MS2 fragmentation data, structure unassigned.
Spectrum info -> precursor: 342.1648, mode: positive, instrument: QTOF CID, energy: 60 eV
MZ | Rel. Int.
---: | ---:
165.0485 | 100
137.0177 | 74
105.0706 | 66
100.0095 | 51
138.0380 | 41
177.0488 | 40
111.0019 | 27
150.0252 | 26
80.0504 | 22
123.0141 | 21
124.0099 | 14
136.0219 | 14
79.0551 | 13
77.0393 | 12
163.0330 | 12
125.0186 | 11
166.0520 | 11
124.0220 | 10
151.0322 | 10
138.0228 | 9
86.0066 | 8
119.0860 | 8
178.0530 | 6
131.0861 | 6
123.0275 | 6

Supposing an [M+H]+ ion, M works out to 342.1648 - 1.0073 = 341.1575 Da.
Elemental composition C19H23N3OS (+3.9 ppm, RDBE 10), picked from 41 formulas within 10 ppm.
Fragment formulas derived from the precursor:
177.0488 C9H9N2S+, loss of C10H15NO
165.0485 C8H9N2S+, loss of C11H15NO
150.0252 C7H6N2S+, loss of C12H18NO
137.0177 C6H5N2S+, loss of C13H19NO
124.0099 C5H4N2S+, loss of C14H20NO
105.0706 C8H9+, loss of C11H15N3OS
79.0551 C6H7+, loss of C13H17N3OS
The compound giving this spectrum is 2-[({6-cyclopropylimidazo[2,1-b][1,3]thiazol-5-yl}methyl)amino]-3-(4-methylphenyl)propan-1-ol, C19H23N3OS, SMILES Cc1ccc(CC(CO)NCc2c(C3CC3)nc3sccn23)cc1.
